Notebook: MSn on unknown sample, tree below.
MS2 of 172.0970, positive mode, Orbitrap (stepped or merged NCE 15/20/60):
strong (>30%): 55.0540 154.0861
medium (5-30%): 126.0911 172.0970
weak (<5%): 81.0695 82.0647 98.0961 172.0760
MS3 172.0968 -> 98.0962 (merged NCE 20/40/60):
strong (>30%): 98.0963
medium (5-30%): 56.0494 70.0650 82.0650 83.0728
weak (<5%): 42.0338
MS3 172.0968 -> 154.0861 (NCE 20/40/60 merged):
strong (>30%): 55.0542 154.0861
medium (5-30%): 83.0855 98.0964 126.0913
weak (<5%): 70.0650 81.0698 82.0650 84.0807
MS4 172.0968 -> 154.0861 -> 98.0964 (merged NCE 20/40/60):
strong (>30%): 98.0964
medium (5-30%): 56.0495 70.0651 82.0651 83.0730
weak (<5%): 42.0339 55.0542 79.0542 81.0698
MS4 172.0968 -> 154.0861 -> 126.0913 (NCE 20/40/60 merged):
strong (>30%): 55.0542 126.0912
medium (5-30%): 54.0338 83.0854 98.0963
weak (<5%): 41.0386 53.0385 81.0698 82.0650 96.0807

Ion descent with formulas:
C8H14NO3+ -(C2H2O3)-> C6H12N+
C8H14NO3+ -(H2O)-> C8H12NO2+ -(C2O2)-> C6H12N+
C8H14NO3+ -(H2O)-> C8H12NO2+ -(CO)-> C7H12NO+
ADDUCT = [M+H]+
FORMULA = C8H13NO3
SMILES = O=C(O)CC1CCCCNC1=O
NAME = 2-(2-oxoazepan-3-yl)acetic acid
